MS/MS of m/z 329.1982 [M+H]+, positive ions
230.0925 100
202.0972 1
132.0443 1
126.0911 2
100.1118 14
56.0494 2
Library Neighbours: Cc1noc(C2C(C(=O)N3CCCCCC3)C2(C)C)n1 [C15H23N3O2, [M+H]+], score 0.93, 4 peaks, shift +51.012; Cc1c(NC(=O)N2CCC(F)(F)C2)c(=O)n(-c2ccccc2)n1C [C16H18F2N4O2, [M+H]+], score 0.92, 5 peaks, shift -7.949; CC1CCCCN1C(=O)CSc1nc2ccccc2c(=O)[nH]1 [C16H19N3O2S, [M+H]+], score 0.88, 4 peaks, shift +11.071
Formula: C18H24N4O2
Fragments: 230.0925 C12H12N3O2+, 100.1118 C6H14N+
Rdbe: 9
Smiles: Cc1c(NC(=O)N2CCC(C)CC2)c(=O)n(-c2ccccc2)n1C
Instrument: Orbitrap ID-X
Collision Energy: NCE 30%
